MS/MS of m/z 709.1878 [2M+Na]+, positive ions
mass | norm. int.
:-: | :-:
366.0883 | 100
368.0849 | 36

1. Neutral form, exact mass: 343.0987
2. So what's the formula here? C16H19ClFNO4
3. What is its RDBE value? 7
4. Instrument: Bruker timsTOF Pro 2
5. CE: 20 eV
6. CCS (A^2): 268.8
